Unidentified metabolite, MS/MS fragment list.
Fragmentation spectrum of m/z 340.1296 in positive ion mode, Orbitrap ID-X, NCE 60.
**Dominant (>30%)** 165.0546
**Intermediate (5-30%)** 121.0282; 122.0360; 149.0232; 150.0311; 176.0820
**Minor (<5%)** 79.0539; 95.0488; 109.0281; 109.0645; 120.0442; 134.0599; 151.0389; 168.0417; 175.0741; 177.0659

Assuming [M+H]+, what neutral mass results? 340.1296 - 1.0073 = 339.1223 Da.
Considering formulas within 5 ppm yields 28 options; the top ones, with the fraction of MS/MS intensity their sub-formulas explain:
C9H19FN7O4P +0.9 ppm, 96%
C18H17N3O4 +1.2 ppm, 100%
C15H18FN3O5 -2.1 ppm, 100%
C13H18ClN7O2 +3.8 ppm, 98%
C12H18N7O3P +4.3 ppm, 98%
Tie-break: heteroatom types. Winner C18H17N3O4 (+1.2 ppm, RDBE 12); runner-up C15H18FN3O5 needs more element kinds.
Identify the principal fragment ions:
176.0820 C9H10N3O+, loss of C9H8O3
165.0546 C9H9O3+, loss of C9H9N3O
151.0389 C8H7O3+, loss of C10H11N3O
150.0311 C8H6O3+, loss of C10H12N3O
149.0232 C8H5O3+, loss of C10H13N3O
121.0282 C7H5O2+, loss of C11H13N3O2
120.0442 C7H6NO+, loss of C11H12N2O3
95.0488 C6H7O+, loss of C12H11N3O3
Substructures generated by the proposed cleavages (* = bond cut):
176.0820 *Nc1ccc(-c2nnc(C)o2)cc1
165.0546 *C(=O)c1cccc(OC)c1OC
120.0442 *C(=O)Nc1ccc(*)cc1
Taken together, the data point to COc1cccc(C(=O)Nc2ccc(-c3nnc(C)o3)cc2)c1OC (C18H17N3O4).
